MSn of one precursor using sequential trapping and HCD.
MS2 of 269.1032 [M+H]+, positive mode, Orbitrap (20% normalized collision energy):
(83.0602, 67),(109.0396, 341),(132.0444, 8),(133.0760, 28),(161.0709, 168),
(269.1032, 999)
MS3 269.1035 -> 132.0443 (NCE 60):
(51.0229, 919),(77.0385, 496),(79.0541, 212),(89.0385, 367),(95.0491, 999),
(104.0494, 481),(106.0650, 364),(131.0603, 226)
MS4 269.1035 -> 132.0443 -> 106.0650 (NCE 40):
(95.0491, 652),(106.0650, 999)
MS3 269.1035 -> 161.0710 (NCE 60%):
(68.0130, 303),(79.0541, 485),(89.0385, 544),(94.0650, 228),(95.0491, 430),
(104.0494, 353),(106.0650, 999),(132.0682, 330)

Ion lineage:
C14H13N4O2+ -(C5H4N2O)-> C9H9N2O+
1. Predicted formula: C14H12N4O2
2. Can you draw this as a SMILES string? Cc1[nH]ncc1C(=O)Nc1cccc(-c2cnco2)c1
